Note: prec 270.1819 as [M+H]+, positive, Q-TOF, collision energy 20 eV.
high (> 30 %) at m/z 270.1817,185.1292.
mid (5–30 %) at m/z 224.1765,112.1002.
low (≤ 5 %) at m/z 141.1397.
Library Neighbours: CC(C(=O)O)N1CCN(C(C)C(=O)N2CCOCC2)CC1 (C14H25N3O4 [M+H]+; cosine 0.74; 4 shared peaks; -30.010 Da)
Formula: C13H23N3O3
Fragments: 224.1765 C12H22N3O+, 185.1292 C9H17N2O2+, 112.1002 C6H12N2+
Neutral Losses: CH2O2 (formic acid (or H2O + CO)) to 224.1765
Groups: carboxylic acid, amide, tertiary amine, piperazine
Smiles: CC(C(=O)O)N1CCN(C(C)C(=O)NC2CC2)CC1
